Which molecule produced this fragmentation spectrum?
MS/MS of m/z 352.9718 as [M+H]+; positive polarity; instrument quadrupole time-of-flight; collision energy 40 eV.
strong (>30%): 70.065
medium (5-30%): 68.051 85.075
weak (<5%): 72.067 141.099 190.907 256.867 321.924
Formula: C11H14BrClN2O2S
Smiles: CN(C1CCNC1)S(=O)(=O)c1ccc(Br)cc1Cl
Name: 4-bromo-2-chloro-N-methyl-N-(pyrrolidin-3-yl)benzene-1-sulfonamide
